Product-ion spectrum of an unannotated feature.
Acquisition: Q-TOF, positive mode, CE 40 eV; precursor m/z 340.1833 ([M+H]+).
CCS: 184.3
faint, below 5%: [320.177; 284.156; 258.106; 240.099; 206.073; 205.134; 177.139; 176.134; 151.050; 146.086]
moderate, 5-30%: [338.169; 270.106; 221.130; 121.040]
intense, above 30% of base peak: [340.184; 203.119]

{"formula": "C17H23F2N3O2", "smiles": "O=C(c1ccc(N2CCCCCC2)nc1)N1CC(F)(F)CC1CO"}
